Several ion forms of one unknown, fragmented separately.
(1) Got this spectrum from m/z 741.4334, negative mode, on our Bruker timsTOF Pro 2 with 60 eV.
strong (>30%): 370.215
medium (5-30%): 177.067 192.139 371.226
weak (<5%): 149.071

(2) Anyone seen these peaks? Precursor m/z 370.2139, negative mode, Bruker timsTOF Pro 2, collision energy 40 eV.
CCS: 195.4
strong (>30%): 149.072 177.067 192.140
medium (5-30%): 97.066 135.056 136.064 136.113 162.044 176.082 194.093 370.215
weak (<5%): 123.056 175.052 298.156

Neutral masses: 371.2203 from 741.4334 as [2M-H]-; 371.2212 from 370.2139 as [M-H]-.
Formula: C21H29N3O3
Fragments: from the [M-H]- precursor, 192.140 C12H18NO-; 177.067 C9H9N2O2-; 162.044 C8H6N2O2-; 149.072 C8H9N2O-; 136.113 C9H14N-
Smiles: CCc1ccc(C2CCCCCN2C(=O)CCc2c(C)nc(C)[nH]c2=O)o1
